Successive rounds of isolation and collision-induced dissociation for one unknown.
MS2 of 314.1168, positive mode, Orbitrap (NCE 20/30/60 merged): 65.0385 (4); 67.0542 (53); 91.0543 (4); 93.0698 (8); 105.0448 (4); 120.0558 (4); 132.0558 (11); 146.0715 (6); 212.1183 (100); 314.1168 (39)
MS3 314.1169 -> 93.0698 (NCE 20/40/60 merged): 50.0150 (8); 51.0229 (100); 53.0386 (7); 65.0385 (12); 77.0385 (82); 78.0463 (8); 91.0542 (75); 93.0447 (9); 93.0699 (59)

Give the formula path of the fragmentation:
C16H17ClN5+ -(C9H8ClN5)-> C7H9+
Question: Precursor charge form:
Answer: [M+H]+
Question: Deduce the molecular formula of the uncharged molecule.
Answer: C16H16ClN5
Question: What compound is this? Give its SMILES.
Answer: Clc1cnn(C2CC3CCC(C2)N3c2cccnc2C#N)c1
